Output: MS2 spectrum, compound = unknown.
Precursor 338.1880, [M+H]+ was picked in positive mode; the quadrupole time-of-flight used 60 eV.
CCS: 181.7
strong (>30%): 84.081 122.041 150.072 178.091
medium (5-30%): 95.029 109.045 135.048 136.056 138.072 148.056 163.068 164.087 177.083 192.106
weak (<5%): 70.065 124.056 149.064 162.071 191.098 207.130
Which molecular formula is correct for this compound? C17H24FN3O3
What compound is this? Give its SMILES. CC(C(=O)N(C)C(C)C(=O)O)N1CCN(c2ccc(F)cc2)CC1
